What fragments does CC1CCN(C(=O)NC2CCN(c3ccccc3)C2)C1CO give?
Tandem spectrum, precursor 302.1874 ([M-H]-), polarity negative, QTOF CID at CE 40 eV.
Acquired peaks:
+++ (over 30%): [112.0773 [C6H10NO-] / 96.0822 [C6H10N-] / 114.0915 [C6H12NO-] / 94.0657 [C6H8N-]]
++ (5 to 30%): [187.0875 [C11H11N2O-] / 92.0503 [C6H6N-] / 106.0654 [C7H8N-] / 272.1771 [C16H22N3O-]]
+ (up to 5%): [110.0607 [C6H8NO-] / 139.0881 [C7H11N2O-]]
CCS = 180.1
